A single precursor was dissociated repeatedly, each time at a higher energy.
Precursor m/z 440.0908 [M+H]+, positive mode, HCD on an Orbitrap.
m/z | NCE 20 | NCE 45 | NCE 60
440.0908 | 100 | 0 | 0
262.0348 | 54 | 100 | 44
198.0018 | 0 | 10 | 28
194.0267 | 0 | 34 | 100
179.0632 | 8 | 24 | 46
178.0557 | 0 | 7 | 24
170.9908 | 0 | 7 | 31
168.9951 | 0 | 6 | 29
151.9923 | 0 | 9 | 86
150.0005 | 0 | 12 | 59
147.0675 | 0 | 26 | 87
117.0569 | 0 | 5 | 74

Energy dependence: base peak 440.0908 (C19H20F2N3O3S2+) at low CE -> 194.0267 (C9H8NO2S+) at high CE.
fragments: 262.0348 C10H10F2NO3S+, 198.0018 C8H5FNO2S+, 194.0267 C9H8NO2S+, 178.0557 C9H10N2S+, 170.9908 C7H4FO2S+, 150.0005 C7H4NOS+, 147.0675 C9H9NO+, 117.0569 C8H7N+
formula: C19H19F2N3O3S2
smiles: Cc1nn(CCNC(=O)c2ccccc2S(=O)(=O)C(F)F)c(C)c1-c1ccsc1
